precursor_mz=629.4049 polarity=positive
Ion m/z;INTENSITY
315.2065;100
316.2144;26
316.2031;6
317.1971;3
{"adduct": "[2M+H]+", "formula": "C19H26N2O2", "precursor_ion": "C38H53N4O4+", "instrument": "Bruker timsTOF Pro 2", "collision_energy": "20 eV"}
